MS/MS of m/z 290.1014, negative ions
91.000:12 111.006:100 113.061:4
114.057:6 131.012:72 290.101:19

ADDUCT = [M-H]-
NEUTRAL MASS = 291.1082
FORMULA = C13H16F3NO3
PRECURSOR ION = C13H15F3NO3-
SMILES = COCC(C)(CCO)NC(=O)c1cc(F)c(F)cc1F
NAME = 2,4,5-trifluoro-N-(4-hydroxy-1-methoxy-2-methylbutan-2-yl)benzamide
INSTRUMENT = Bruker timsTOF Pro 2
COLLISION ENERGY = 20/40/60 eV combined
CCS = 161.4
